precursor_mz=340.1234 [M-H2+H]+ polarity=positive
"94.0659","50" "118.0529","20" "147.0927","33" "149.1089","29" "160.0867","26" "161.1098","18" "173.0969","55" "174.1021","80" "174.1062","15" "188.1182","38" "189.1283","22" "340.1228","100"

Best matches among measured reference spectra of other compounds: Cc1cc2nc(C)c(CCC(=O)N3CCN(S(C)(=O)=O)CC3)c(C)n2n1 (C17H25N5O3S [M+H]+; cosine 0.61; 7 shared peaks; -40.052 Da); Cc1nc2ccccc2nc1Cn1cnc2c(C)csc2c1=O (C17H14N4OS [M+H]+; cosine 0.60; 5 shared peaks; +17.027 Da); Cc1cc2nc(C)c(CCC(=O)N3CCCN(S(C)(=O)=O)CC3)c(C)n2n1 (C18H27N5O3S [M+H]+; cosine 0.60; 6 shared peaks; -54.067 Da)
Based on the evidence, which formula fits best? C17H19N5OS
Rings/DBs: 11
functional_groups: tertiary amine; thiophene; imidazole
Canonical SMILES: Cn1c(C2CC2)nc2c1CCN(Cc1nc(-c3cccs3)no1)C2
Instrument: Bruker timsTOF Pro 2
CE: 20/40/60 eV combined
CCS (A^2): 186.7
